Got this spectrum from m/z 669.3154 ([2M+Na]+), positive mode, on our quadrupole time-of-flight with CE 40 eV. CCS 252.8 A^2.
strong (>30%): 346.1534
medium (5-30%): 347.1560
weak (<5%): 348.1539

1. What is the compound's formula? C19H21N3O2
2. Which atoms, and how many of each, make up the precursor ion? C38H42N6NaO4+
3. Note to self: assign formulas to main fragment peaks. 346.1534 C19H21N3NaO2+
4. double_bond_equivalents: 11
